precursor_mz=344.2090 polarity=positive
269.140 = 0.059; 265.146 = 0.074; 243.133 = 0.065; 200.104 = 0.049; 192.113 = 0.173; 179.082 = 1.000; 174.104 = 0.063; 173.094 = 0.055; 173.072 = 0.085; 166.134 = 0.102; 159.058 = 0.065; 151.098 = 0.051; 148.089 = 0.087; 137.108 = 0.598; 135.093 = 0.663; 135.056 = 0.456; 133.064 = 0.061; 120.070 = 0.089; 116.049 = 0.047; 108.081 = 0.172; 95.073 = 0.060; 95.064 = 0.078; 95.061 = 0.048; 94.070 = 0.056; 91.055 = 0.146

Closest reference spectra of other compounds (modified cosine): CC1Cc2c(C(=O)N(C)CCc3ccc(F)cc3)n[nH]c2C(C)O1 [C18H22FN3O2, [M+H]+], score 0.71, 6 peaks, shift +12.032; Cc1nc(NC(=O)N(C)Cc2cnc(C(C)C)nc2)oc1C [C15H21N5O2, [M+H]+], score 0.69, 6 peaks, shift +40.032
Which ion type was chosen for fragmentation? [M+H]+
Exact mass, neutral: 343.2008
Empirical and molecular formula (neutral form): C18H25N5O2
What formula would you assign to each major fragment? 179.082 C9H11N2O2+, 137.108 C8H13N2+, 135.093 C8H11N2+
Resolved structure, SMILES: CC1Cc2c(C(=O)N(C)Cc3cnc(C(C)C)nc3)n[nH]c2C(C)O1
Instrument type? Bruker timsTOF Pro 2
Which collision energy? 40 eV
Collision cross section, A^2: 193.1
